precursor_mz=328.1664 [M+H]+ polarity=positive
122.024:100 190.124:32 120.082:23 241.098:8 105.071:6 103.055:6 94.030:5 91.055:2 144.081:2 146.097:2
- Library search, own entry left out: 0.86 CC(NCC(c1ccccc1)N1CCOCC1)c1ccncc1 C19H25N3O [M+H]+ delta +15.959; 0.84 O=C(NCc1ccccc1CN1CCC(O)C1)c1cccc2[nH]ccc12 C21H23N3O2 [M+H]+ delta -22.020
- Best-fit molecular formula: C18H21N3O3
- What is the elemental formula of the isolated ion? C18H22N3O3+
- Do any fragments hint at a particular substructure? 91.055 = benzyl/tropylium
- Annotation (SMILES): O=C(NC(CN1CCOCC1)c1ccccc1)c1ccc(O)nc1
- Instrument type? Bruker timsTOF Pro 2
- Energy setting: 40 eV
- Collision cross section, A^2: 182.1
